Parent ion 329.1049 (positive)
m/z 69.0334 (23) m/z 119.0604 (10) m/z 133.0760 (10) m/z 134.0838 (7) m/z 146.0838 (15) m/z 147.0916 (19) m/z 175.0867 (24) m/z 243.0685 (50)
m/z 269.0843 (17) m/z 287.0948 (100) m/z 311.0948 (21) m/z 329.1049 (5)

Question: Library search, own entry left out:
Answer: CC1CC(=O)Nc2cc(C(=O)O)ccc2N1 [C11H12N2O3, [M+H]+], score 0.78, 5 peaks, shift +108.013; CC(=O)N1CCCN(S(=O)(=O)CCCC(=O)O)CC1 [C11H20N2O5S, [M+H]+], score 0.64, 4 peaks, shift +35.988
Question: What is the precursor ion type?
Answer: [M+H]+
Question: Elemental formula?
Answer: C18H17ClN2O2
Question: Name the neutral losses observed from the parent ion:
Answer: H2O (water) to 311.0948
Question: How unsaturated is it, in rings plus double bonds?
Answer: 11
Question: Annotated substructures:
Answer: amide, lactam, benzene ring, aryl chloride
Question: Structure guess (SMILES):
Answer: CC1CC(=O)Nc2ccccc2N1C(=O)Cc1ccc(Cl)cc1
Question: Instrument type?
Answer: Orbitrap ID-X
Question: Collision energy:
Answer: 30% (normalized)
